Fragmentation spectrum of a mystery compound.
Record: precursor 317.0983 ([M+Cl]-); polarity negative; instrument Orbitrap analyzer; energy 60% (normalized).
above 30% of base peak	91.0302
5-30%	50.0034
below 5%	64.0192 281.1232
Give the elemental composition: C13H16F2N4O. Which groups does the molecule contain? amide; tertiary amine; nitrile; piperidine. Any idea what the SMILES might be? N#Cc1ccc(C(=O)NC2CCN(CC(F)F)CC2)[nH]1.
